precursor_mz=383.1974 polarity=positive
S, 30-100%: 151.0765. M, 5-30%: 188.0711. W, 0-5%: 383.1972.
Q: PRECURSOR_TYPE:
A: [M+H]+
Q: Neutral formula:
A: C22H26N2O4
Q: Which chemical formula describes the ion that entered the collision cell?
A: C22H27N2O4+
Q: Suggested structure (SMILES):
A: CCN(Cc1ccc(OC)c(OC)c1)C(=O)c1ccc2c(c1)CCCC(=O)N2
Q: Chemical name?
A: N-[(3,4-dimethoxyphenyl)methyl]-N-ethyl-2-oxo-2,3,4,5-tetrahydro-1H-1-benzazepine-7-carboxamide
Q: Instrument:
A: Bruker timsTOF Pro 2
Q: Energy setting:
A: 20 eV
Q: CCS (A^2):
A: 197.8
